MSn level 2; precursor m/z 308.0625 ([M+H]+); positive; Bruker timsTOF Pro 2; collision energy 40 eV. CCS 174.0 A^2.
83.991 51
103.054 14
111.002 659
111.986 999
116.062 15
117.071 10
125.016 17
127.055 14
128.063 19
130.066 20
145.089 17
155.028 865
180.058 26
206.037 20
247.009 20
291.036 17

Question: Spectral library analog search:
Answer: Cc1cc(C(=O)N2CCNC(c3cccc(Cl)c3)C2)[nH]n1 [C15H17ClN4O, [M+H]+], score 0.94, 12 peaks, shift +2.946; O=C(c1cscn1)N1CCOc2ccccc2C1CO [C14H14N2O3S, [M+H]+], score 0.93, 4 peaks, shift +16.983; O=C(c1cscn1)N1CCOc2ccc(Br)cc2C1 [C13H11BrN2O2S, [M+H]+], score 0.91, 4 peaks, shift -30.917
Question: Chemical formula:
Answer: C14H14ClN3OS
Question: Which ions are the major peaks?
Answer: 155.028 C6H7N2OS+; 111.986 C4H2NOS+; 111.002 C4H3N2S+; 83.991 C3H2NS+
Question: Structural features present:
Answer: amide; secondary amine; benzene ring; piperazine; thiazole; aryl chloride
Question: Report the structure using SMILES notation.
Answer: O=C(c1cscn1)N1CCNCC1c1cccc(Cl)c1
